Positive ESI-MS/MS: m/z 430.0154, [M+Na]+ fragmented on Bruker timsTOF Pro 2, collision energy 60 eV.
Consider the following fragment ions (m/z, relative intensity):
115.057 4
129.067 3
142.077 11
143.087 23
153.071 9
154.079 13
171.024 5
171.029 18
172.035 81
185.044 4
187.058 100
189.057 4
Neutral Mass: 407.0262
Precursor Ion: C18H15Cl2N3NaO2S+
Fragments: 187.058 C12H11S+
Formula: C18H15Cl2N3O2S
Groups: amide; benzene ring; thiophene; aryl chloride
Smiles: Cc1ccc(C(NC(=O)Cn2ncc(Cl)c(Cl)c2=O)c2cccs2)cc1
